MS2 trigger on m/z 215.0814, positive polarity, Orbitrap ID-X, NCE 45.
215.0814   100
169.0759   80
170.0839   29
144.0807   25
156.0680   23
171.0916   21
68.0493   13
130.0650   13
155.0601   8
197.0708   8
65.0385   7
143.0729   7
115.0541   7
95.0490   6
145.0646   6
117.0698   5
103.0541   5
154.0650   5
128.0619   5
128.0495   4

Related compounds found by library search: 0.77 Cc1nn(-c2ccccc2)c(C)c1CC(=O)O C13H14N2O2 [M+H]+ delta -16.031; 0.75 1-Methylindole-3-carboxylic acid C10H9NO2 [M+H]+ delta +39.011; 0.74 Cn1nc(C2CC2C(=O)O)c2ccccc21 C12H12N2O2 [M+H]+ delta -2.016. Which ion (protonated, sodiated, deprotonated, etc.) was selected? [M+H]+. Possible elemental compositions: C12H10N2O2 (-0.5 ppm), C9H14ClF3 (+2.4 ppm), C7H13F3N2S (-4.8 ppm); 4 CHNOPSFCl formulas within 5 ppm. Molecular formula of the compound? C12H10N2O2. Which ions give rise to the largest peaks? 171.0916 C11H11N2+; 170.0839 C11H10N2+; 169.0759 C11H9N2+; 156.0680 C10H8N2+; 155.0601 C10H7N2+. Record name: 4-(6-METHYLPYRIDAZIN-3-YL)BENZOIC ACID. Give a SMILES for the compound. OC(=O)c1ccc(-c2ccc(C)nn2)cc1.
